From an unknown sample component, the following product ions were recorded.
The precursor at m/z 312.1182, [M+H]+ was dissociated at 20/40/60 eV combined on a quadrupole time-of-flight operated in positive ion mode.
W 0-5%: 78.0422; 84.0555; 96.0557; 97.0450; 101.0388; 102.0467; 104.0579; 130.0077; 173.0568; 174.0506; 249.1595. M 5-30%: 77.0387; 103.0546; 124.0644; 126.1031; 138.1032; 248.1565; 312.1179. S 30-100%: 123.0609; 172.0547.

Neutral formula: C14H18FN3O2S
Substance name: 1-(3-fluoro-4-methylphenyl)-N-(5-propyl-1H-pyrazol-3-yl)methanesulfonamide
Q: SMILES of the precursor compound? CCCc1cc(NS(=O)(=O)Cc2ccc(C)c(F)c2)n[nH]1
